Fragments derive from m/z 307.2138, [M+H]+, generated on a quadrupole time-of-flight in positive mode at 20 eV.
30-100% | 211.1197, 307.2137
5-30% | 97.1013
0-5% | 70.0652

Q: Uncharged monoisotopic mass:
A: 306.2056
Q: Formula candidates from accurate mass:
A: C16H26N4O2 (+3.1 ppm), C11H27ClN8 (+5.9 ppm), C11H24F2N8 (-8.7 ppm); 11 CHNOPSFCl formulas within 10 ppm
Q: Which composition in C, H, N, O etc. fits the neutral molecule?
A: C16H26N4O2
Q: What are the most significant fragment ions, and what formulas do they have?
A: 211.1197 C9H15N4O2+, 97.1013 C7H13+, 70.0652 C4H8N+
Q: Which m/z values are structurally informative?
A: 70.0652 = pyrrolinium (proline/pyrrolidine immonium)
Q: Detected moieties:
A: amide, secondary amine, pyrrolidine, pyrazole
Q: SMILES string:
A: CC1CCCCC1OCC(=O)Nc1ccn(C2CCNC2)n1
